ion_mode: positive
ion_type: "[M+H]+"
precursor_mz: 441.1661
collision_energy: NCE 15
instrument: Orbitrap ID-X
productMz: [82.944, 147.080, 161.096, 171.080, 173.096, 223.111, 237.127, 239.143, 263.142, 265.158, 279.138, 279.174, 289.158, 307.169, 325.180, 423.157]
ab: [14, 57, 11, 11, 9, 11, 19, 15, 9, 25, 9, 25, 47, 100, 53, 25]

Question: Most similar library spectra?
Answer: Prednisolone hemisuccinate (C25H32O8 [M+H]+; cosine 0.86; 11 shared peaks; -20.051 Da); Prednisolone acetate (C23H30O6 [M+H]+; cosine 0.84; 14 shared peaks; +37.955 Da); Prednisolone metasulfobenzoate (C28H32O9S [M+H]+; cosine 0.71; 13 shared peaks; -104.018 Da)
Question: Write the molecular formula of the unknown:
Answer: C21H29O8P
Question: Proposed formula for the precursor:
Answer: C21H30O8P+
Question: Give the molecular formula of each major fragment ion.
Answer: 325.180 C21H25O3+, 307.169 C21H23O2+, 289.158 C21H21O+, 265.158 C19H21O+, 147.080 C10H11O+
Question: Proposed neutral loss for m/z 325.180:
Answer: H5O5P
Question: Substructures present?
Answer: ketone, alcohol, phosphate, steroid-type tetracycle
Question: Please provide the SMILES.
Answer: CC12C=CC(=O)C=C1CCC1C2C(O)CC2(C)C1CCC2(O)C(=O)COP(=O)(O)O
Question: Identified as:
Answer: Prednisolone phosphate
